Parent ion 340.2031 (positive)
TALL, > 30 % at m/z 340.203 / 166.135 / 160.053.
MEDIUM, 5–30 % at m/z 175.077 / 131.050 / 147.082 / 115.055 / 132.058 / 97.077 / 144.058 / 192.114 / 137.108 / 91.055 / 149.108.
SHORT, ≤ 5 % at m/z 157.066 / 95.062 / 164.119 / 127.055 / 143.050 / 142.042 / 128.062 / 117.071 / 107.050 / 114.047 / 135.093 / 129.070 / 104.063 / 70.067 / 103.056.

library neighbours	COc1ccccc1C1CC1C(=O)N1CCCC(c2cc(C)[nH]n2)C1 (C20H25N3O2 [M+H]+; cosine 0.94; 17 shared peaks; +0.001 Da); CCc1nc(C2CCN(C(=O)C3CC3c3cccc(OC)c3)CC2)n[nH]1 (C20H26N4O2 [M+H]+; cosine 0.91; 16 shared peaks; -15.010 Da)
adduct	[M+H]+
neutral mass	339.1947
formula	C20H25N3O2
fragments	175.077 C11H11O2+; 166.135 C9H16N3+; 160.053 C8H6N3O+; 147.082 C10H11O+; 131.050 C9H7O+
smiles	COc1cccc(C2CC2C(=O)N2CCCC(c3cc(C)[nH]n3)C2)c1
name	1-[2-(3-methoxyphenyl)cyclopropanecarbonyl]-3-(5-methyl-1H-pyrazol-3-yl)piperidine
instrument	Bruker timsTOF Pro 2
collision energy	20/40/60 eV combined
ccs	189.4
